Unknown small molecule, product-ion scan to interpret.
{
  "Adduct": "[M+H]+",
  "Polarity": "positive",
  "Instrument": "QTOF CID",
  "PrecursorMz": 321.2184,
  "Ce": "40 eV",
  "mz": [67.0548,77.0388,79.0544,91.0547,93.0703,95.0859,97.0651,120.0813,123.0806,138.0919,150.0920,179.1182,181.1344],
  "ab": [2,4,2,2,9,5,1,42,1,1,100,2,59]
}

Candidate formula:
C18H28N2O3
Please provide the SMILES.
COc1c(C)cnc(CN(C)C(=O)CCC2CCOCC2)c1C
